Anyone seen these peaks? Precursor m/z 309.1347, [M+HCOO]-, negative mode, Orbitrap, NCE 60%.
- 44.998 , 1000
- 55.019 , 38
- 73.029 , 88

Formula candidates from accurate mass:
C15H20O4 (+1.3 ppm), C13H22F2OS (+2.1 ppm), C12H21FO5 (-3.0 ppm), C8H17F5N4 (-3.2 ppm), C16H16N4 (-3.8 ppm); 7 CHNOPSFCl formulas within 5 ppm
Which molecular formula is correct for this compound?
C15H20O4
Product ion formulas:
55.019 C3H3O-
